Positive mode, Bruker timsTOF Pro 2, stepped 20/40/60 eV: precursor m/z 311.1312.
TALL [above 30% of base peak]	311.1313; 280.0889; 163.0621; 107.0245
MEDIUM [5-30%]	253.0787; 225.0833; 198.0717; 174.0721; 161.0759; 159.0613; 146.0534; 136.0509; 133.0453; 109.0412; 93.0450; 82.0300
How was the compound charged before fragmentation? [M+H]+. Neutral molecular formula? C17H15FN4O. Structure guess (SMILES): Cc1noc2ncnc(N3CC=C(c4ccccc4F)CC3)c12. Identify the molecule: 4-(2-fluorophenyl)-1-{3-methyl-[1,2]oxazolo[5,4-d]pyrimidin-4-yl}-1,2,3,6-tetrahydropyridine.
